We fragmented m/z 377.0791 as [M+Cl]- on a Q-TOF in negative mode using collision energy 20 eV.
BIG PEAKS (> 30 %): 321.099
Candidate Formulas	C14H25Cl2FN2S (-0.7 ppm), C15H14F4N4O (-2.0 ppm), C10H23N4O5PS (-8.7 ppm); 85 CHNOPSFCl formulas within 10 ppm
Formula	C15H14F4N4O
Precursor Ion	C15H14ClF4N4O-
Fragments	321.099 C15H12F3N4O-
Name	1-[2-fluoro-5-(trifluoromethyl)benzoyl]-2-(1H-1,2,4-triazol-3-yl)piperidine
Smiles	C(F)(F)(F)c1ccc(F)c(C(=O)N2CCCCC2c2nc[nH]n2)c1
